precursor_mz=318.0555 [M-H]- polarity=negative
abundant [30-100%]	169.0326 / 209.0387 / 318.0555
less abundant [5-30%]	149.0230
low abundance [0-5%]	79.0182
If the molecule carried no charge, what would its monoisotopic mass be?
319.0627
MolecularFormula:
C14H13N3O4S
Fragment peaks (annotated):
169.0326 C8H9O2S-
DBE:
10
Functional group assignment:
sulfonamide; benzene ring; furan
Known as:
3-ethyl-N-[5-(furan-2-yl)-1,3,4-oxadiazol-2-yl]benzene-1-sulfonamide
Structure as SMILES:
CCc1cccc(S(=O)(=O)Nc2nnc(-c3ccco3)o2)c1
Instrument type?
Bruker timsTOF Pro 2
Which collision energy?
20 eV
CCS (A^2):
174.3
